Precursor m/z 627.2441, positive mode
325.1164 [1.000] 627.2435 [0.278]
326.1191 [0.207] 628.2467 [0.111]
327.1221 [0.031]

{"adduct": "[2M+Na]+", "formula": "C16H18N2O4", "fragments": "325.1164 C16H18N2NaO4+", "instrument": "Bruker timsTOF Pro 2", "collision_energy": "20 eV", "ccs": "234.3"}
